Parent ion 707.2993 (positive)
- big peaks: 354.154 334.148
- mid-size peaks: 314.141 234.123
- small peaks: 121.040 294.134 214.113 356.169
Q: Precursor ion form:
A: [2M+H]+
Q: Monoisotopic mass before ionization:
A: 353.1463
Q: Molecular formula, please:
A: C16H18F3N5O
Q: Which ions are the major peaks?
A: 354.154 C16H19F3N5O+, 334.148 C16H18F2N5O+, 314.141 C16H17FN5O+
Q: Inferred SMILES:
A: CN(CC1CCc2nc(C(F)(F)F)cn2C1)C(=O)Nc1cccnc1
Q: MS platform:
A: Bruker timsTOF Pro 2
Q: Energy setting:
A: stepped 20/40/60 eV
Q: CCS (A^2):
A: 236.8
